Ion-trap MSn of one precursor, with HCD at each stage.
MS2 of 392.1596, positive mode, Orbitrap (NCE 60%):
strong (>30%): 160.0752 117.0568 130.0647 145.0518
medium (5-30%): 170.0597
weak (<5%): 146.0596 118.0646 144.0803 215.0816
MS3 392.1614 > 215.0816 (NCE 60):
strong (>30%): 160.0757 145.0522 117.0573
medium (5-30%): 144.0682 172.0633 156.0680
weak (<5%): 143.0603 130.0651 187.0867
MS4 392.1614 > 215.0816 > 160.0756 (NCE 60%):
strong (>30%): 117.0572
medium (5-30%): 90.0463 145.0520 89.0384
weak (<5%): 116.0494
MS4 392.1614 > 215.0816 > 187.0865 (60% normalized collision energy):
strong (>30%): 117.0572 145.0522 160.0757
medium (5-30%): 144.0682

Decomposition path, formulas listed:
C22H22N3O4+ -(C10H11NO2)-> C12H11N2O2+ -(C2HNO)-> C10H10NO+
C22H22N3O4+ -(C10H11NO2)-> C12H11N2O2+ -(CO)-> C11H11N2O+
Adduct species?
[M+H]+
What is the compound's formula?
C22H21N3O4
Assigned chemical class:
Organic acids and derivatives > Carboxylic acids and derivatives
Suggested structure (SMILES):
COc1ccc2c(ccn2CC(=O)NC(Cc2c[nH]c3ccccc23)C(=O)O)c1
